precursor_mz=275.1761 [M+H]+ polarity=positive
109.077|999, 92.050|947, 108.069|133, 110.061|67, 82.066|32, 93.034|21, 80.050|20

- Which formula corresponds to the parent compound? C16H22N2O2
- Identify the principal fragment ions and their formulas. 110.061 C6H8NO+; 109.077 C6H9N2+; 108.069 C6H8N2+; 92.050 C6H6N+; 82.066 C5H8N+
- SMILES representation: CC(=O)Nc1cccc(NC(=O)CC2CCCCC2)c1
- Annotated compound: 2-cyclohexyl-N-(3-acetamidophenyl)acetamide
- MS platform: Bruker timsTOF Pro 2
- CE: 60 eV
- Collision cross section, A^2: 169.2
